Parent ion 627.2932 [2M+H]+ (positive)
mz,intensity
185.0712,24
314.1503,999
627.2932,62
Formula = C17H19N3O3
Fragments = 314.1503 C17H20N3O3+
Smiles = Cc1cc(C(=O)N2CCCC2(C)C(=O)O)ccc1-n1cccn1
Instrument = Bruker timsTOF Pro 2
Collision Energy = 20 eV
Ccs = 240.6
